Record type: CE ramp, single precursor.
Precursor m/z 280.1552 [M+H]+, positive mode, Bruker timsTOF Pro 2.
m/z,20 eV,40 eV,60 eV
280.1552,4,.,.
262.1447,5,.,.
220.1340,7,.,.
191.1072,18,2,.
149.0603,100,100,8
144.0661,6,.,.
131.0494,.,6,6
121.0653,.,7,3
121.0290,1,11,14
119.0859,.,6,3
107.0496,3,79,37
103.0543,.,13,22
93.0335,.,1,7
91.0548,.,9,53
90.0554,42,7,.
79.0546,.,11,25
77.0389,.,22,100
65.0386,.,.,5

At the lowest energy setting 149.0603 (C9H9O2+) is the base peak; at the highest, 77.0389 (C6H5+) is.
Q: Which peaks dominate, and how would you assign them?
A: 191.1072 C12H15O2+, 149.0603 C9H9O2+, 107.0496 C7H7O+, 103.0543 C8H7+, 91.0548 C7H7+, 90.0554 C3H8NO2+, 79.0546 C6H7+, 77.0389 C6H5+
Q: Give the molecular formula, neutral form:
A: C15H21NO4
Q: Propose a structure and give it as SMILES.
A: COC(=O)CNC(=O)CCOc1ccc(C(C)C)cc1
